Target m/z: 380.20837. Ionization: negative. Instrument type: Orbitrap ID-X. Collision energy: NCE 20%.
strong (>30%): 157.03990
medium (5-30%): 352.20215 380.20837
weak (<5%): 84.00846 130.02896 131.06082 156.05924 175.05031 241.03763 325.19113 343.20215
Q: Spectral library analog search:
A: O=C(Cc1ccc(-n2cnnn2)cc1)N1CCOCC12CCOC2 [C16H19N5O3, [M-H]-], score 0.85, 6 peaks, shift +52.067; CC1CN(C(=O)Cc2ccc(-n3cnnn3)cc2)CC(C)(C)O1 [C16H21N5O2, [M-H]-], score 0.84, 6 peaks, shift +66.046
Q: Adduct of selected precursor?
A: [M-H]-
Q: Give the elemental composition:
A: C21H27N5O2
Q: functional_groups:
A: amide; benzene ring; morpholine
Q: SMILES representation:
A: CC1(C)CN(C(=O)Cc2ccc(-n3cnnn3)cc2)CC2(CC3CCC2C3)O1
